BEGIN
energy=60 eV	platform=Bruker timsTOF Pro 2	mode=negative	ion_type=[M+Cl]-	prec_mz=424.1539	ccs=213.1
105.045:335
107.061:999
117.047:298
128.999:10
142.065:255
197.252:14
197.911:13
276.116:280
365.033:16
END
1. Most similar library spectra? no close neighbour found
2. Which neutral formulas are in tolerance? C22H23N5O2 (-1.7 ppm), C13H31N3O8S (+3.4 ppm), C11H26ClF2N9O2 (-5.4 ppm), C15H32ClNO8 (+7.3 ppm); 75 CHNOPSFCl formulas within 10 ppm
3. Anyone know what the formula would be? C22H23N5O2
4. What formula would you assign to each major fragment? 107.061 C6H7N2-; 105.045 C6H5N2-
5. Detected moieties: amide, benzene ring, pyridine, pyrrolidine, imidazole
6. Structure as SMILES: CC1C(NC(=O)C2CC2c2c[nH]cn2)CCN1C(=O)c1cncc2ccccc12
